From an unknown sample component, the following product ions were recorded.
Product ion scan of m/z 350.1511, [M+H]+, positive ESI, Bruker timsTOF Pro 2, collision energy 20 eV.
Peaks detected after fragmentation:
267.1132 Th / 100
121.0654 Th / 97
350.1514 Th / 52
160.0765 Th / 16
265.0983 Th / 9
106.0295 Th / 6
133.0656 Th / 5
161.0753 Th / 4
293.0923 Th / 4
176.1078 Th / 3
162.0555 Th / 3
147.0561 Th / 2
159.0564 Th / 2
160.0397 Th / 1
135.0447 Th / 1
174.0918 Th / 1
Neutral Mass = 349.1426
Fragments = 160.0765 C10H10NO+, 133.0656 C9H9O+, 121.0654 C8H9O+
Formula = C20H19N3O3
Smiles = COc1ccc(CN(C(=O)c2cc(-c3cccnc3)on2)C2CC2)cc1
Name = N-cyclopropyl-N-[(4-methoxyphenyl)methyl]-5-(pyridin-3-yl)-1,2-oxazole-3-carboxamide
